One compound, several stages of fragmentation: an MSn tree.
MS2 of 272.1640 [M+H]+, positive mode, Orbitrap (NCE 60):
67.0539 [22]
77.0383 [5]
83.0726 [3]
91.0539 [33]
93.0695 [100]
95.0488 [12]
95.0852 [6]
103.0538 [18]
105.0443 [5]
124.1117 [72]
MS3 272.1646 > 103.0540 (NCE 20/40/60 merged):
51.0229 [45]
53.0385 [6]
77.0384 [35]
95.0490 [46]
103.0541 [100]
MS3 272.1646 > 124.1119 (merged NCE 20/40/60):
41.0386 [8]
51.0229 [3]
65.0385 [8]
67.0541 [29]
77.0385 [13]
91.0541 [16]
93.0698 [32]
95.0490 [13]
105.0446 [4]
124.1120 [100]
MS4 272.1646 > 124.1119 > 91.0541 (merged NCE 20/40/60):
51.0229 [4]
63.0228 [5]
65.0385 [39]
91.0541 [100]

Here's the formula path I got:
C17H22NO2+ -(C9H15NO2)-> C8H7+
C17H22NO2+ -(C9H8O2)-> C8H14N+ -(CH7N)-> C7H7+
FORMULA: C17H21NO2
SMILES: C=C(C(=O)OC1CC2CCC(C1)N2C)c1ccccc1
NAME: Atropamine (Apoatropin)
